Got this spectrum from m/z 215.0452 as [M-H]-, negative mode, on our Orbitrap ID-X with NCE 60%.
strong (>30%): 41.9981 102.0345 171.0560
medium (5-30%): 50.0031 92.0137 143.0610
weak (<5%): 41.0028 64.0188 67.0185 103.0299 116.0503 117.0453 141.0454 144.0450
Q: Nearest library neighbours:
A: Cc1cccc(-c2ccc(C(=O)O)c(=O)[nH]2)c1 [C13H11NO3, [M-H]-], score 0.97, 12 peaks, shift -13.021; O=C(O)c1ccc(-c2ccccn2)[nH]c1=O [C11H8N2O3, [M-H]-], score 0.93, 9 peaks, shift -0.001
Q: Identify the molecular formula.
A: C11H8N2O3
Q: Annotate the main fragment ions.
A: 171.0560 C10H7N2O-; 143.0610 C9H7N2-; 41.9981 CNO-
Q: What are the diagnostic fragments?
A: 41.9981 = cyanate
Q: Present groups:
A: carboxylic acid; pyridine
Q: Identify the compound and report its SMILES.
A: O=C(O)c1ccc(-c2cccnc2)[nH]c1=O
